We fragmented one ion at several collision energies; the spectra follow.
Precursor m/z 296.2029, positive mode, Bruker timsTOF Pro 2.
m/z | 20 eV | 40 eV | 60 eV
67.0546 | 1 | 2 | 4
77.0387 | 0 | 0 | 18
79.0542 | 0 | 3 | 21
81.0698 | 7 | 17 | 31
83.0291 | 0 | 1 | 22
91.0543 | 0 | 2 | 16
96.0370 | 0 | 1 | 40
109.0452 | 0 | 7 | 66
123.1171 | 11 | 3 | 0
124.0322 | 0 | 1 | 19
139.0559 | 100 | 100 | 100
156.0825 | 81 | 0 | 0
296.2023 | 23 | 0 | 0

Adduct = [M+H]+
Formula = C17H26FNO2
Smiles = c1(F)c(CNC(C)(CO)C2CCCCC2)cccc1OC
